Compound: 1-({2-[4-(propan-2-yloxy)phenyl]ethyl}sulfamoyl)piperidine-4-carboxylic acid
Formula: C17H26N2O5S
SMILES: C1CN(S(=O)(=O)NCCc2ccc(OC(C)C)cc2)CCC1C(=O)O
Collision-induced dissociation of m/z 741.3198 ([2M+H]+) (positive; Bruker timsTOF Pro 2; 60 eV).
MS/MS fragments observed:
115.056 513 C9H7+
121.063 476 C8H9O+
129.069 999 C10H9+
157.103 714
CCS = 267.8
